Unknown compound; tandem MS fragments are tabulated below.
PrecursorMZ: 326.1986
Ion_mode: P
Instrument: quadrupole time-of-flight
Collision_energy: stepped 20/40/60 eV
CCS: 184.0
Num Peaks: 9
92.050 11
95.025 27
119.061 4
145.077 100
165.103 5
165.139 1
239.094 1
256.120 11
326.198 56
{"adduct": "[M+H]+", "formula": "C18H23N5O", "groups": "amide; benzene ring; imidazole; pyrazole", "smiles": "CCC(CC)n1nccc1C(=O)NC(C)c1nc2ccccc2[nH]1"}
